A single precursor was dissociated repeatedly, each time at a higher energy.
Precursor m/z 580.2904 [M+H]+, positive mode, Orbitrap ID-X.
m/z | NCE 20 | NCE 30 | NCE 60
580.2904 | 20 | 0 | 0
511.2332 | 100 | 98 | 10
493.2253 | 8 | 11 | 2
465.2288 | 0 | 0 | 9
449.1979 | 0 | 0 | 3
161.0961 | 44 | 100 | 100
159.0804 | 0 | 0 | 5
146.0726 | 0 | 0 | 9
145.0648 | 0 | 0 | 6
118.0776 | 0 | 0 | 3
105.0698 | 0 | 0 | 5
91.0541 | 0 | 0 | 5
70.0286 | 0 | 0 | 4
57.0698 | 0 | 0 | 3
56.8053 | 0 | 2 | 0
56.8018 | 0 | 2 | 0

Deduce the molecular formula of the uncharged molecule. C34H37N5O4. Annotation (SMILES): Cc1c(NC(=O)c2ccc(C(C)(C)C)cc2)cccc1-c1cn(C)c(=O)c(Nc2ccc(C(=O)N3CCOCC3)cc2)n1.
